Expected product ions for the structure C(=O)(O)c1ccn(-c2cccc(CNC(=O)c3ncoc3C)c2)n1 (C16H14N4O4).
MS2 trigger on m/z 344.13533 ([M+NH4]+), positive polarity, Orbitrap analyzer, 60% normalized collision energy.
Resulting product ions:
218.09198:10%
202.07342:12%
201.06554:100%
156.06781:10%
155.06004:40%
130.06473:26%
128.03380:32%
